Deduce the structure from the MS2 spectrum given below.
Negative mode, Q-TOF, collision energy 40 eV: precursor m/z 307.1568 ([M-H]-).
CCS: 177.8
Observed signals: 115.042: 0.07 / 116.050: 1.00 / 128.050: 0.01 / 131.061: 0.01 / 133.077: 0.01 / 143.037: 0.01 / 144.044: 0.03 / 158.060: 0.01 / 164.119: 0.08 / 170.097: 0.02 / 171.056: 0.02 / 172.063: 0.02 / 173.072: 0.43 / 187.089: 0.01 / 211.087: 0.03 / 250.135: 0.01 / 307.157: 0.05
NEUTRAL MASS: 308.1637
PRECURSOR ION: C18H19N4O-
FRAGMENTS: 211.087 C13H11N2O-, 173.072 C10H9N2O-, 164.119 C9H14N3-, 116.050 C8H6N-, 115.042 C8H5N-
FORMULA: C18H20N4O
RDBE: 11
GROUPS: amide, benzene ring, indole, imidazole
SMILES: CN(CC1CCc2nccn2C1)C(=O)c1cc2ccccc2[nH]1
NAME: N-({5H,6H,7H,8H-imidazo[1,2-a]pyridin-6-yl}methyl)-N-methyl-1H-indole-2-carboxamide
